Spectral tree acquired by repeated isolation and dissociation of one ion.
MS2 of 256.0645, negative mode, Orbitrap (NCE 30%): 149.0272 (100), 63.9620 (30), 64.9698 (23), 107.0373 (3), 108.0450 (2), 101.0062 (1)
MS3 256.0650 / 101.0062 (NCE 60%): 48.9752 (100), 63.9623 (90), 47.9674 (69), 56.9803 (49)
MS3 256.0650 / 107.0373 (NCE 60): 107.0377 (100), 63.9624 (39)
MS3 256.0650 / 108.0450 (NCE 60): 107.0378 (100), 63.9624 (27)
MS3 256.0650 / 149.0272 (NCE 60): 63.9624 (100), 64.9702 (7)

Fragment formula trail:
C11H14NO4S-, minus C7H9NO3 gives C4H5OS-
C11H14NO4S-, minus C5H9O3S gives C6H5NO-
C11H14NO4S-, minus C5H8O3S gives C6H6NO-
C11H14NO4S-, minus C6H5NO gives C5H9O3S-
Which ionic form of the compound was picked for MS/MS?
[M-H]-
Molecular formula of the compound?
C11H15NO4S
2D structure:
O=S(=O)(CC1CCCO1)Nc1ccccc1O
